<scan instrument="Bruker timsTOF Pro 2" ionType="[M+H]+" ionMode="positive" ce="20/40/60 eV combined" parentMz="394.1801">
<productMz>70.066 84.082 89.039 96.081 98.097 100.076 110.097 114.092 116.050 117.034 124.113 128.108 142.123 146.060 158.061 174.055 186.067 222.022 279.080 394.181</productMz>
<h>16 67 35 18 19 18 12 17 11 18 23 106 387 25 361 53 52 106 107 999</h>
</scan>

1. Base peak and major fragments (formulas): 279.080 C13H15N2O3S+, 222.022 C10H8NO3S+, 158.061 C10H8NO+, 142.123 C8H16NO+, 128.108 C7H14NO+
2. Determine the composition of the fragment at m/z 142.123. C8H16NO+
3. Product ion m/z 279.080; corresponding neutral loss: C6H13NO
4. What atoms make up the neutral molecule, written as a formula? C19H27N3O4S
5. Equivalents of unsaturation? 8
6. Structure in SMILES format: Cc1nc(-c2ccc(S(=O)(=O)N(C)CCN3CC(C)OC(C)C3)cc2)co1
